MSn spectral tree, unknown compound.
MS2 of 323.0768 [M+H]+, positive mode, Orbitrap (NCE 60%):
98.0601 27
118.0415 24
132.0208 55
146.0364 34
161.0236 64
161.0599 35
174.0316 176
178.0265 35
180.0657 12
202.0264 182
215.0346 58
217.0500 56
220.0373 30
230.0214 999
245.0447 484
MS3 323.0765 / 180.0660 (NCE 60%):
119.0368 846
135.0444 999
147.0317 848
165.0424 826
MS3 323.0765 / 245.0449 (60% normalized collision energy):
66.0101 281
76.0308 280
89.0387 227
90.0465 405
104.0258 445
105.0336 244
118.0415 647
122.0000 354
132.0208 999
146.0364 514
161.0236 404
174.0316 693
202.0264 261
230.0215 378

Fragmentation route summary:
C15H15O8+, minus C2H6O3 gives C13H9O5+
1. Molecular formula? C15H14O8
2. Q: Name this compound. methyl 3,7,8-trihydroxy-3-methyl-10-oxo-1,4-dihydropyrano[4,3-b]chromene-9-carboxylate
3. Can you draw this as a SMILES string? COC(=O)c1c(O)c(O)cc2oc3c(c(=O)c12)COC(C)(O)C3
